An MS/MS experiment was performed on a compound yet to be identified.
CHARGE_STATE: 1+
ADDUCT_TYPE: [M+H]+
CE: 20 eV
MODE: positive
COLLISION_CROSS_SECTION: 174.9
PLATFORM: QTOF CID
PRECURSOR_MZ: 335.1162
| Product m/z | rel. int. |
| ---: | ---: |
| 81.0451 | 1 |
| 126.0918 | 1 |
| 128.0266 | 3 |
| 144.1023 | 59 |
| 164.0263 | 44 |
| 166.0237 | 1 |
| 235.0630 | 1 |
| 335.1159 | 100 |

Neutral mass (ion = [M+H]+): 335.1162 - 1.0073 = 334.1089 Da.
Formula: C17H19ClN2O3, +1.5 ppm, RDBE 9 (one of 79 candidates at 10 ppm).
Explaining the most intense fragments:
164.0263 C9H7ClN+, loss of C8H13NO3
144.1023 C7H14NO2+, loss of C10H6ClNO
Q: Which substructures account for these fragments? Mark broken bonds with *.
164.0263 *Cc1c[nH]c2cccc(Cl)c12
144.1023 *N1CCOC2COCCC21
The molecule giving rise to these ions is O=C(Cc1c[nH]c2cccc(Cl)c12)N1CCOC2COCCC21 (C17H19ClN2O3).
